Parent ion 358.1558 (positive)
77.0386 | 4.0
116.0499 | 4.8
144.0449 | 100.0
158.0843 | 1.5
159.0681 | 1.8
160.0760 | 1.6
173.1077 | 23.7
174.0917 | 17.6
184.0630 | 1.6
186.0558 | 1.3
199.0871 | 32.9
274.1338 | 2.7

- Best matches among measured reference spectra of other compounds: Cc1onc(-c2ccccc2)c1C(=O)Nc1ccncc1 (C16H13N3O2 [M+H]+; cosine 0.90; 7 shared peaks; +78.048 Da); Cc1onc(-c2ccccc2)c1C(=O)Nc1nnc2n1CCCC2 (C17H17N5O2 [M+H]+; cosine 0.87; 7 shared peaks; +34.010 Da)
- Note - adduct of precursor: [M+H]+
- Which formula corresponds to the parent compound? C22H19N3O2
- Substructures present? amide; benzene ring; pyridine
- Structure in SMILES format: CCc1cc(NC(=O)c2c(-c3ccccc3)noc2C)c2ccccc2n1
- Compound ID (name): N-(2-ethylquinolin-4-yl)-5-methyl-3-phenyl-1,2-oxazole-4-carboxamide
- Instrument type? Bruker timsTOF Pro 2
- CE: 40 eV
- CCS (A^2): 185.4
